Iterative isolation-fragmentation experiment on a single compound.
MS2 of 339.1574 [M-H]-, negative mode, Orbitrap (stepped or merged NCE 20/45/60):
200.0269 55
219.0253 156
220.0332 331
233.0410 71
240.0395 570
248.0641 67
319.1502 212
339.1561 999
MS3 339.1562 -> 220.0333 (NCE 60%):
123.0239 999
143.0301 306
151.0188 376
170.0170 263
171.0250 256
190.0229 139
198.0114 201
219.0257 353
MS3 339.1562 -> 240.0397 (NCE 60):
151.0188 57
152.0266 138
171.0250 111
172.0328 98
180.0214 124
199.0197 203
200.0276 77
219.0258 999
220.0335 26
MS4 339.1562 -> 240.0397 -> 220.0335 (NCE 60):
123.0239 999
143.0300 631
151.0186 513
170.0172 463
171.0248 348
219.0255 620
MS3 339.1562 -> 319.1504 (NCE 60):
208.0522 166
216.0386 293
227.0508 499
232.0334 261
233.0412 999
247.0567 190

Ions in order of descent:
C19H22F3O2- -(FH)-> C19H21F2O2-
Identify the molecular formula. C19H23F3O2
What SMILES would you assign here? CCCCCCCCC=C1C=C(C(F)(F)F)c2cc(O)c(O)cc21
Library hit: (E/Z)-E64FC26
